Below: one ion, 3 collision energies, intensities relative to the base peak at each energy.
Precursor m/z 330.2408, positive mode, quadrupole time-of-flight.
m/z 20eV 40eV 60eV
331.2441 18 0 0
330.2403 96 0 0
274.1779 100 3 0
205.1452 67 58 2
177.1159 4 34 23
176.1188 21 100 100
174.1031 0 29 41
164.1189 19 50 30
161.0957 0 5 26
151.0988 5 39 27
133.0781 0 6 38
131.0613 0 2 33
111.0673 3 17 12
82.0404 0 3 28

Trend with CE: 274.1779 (C13H20N7+) dominant early, 176.1188 (C10H14N3+) dominant late.
{"adduct": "[M+H]+", "fragments": "274.1779 C13H20N7+; 205.1452 C11H17N4+; 177.1159 C9H13N4+; 176.1188 C10H14N3+; 174.1031 C10H12N3+; 164.1189 C9H14N3+; 161.0957 C9H11N3+; 151.0988 C7H11N4+", "formula": "C17H27N7", "smiles": "CN(C)c1ccc(C2CCCN2Cc2ncnn2C(C)(C)C)nn1"}
